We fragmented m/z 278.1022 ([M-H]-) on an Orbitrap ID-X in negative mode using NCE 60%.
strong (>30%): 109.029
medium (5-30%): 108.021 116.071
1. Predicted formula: C14H17NO5
2. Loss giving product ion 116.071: C9H6O3
3. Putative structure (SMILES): C(=O)(O)CN(CCC)C(=O)C1COc2ccccc2O1
